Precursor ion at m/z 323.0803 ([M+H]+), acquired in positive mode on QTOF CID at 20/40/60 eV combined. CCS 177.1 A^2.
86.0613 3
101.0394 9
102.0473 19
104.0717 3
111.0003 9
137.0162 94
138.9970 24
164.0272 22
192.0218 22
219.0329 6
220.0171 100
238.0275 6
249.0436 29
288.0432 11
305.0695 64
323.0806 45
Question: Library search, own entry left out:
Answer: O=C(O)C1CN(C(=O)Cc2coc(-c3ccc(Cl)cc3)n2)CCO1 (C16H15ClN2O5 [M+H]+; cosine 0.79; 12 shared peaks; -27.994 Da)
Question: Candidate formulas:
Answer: C15H15ClN2O4 (+3.1 ppm), C11H19ClF3O3P (+5.5 ppm), C11H17ClFN4O2P (-9.8 ppm); 86 CHNOPSFCl formulas within 10 ppm
Question: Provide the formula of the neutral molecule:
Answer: C15H15ClN2O4
Question: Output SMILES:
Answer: CC(CNC(=O)Cc1coc(-c2ccc(Cl)cc2)n1)C(=O)O
